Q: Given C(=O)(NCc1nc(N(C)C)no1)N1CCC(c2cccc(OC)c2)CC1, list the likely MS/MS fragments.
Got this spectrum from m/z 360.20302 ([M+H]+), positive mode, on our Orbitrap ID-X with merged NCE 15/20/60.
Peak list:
121.06444 46 C8H9O+
126.06593 29 C5H8N3O+
147.08014 10 C10H11O+
160.08792 16
175.11160 13 C12H15O+
192.13810 11 C12H18NO+
218.11752 100 C13H16NO2+
360.20270 10 C18H26N5O3+
